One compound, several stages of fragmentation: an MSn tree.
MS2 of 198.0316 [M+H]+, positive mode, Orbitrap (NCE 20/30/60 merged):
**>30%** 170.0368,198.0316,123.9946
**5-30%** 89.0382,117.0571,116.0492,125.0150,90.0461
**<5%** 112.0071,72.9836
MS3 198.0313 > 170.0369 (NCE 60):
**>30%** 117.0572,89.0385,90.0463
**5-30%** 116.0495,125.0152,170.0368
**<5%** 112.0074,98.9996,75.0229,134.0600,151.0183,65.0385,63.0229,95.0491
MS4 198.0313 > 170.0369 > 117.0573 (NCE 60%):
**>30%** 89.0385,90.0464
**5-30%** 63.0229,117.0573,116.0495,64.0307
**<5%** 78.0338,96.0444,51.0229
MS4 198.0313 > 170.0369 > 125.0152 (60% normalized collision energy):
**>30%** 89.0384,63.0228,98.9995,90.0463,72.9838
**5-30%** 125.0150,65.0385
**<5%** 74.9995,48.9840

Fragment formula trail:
C9H9ClNO2+ -(CO)-> C8H9ClNO+ -(ClH2O)-> C8H7N+
C9H9ClNO2+ -(CO)-> C8H9ClNO+ -(CH3NO)-> C7H6Cl+
Formula	C9H8ClNO2
Smiles	O=C(O)c1cc(C2CC2)c(Cl)cn1
